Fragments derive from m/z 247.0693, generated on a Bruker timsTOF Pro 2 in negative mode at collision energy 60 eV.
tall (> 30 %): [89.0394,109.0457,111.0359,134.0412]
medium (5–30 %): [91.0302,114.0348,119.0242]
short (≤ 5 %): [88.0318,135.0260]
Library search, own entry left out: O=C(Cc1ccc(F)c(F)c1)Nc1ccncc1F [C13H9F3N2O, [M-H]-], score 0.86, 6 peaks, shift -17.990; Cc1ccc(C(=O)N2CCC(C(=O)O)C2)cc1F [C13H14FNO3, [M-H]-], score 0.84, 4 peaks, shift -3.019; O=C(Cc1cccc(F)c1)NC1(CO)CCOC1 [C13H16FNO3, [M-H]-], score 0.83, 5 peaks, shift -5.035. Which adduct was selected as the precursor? [M-H]-. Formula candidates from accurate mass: C5H12ClF3N6 (+0.7 ppm), C13H10F2N2O (+1.8 ppm), C11H15F2O2P (-4.8 ppm); 19 CHNOPSFCl formulas within 10 ppm. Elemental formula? C13H10F2N2O. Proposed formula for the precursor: C13H9F2N2O-. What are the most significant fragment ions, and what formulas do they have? 134.0412 C8H5FN-; 114.0348 C8H4N-; 111.0359 C5H4FN2-; 109.0457 C7H6F-; 89.0394 C7H5-. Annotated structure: n1ccc(NC(=O)Cc2cccc(F)c2)c(F)c1.
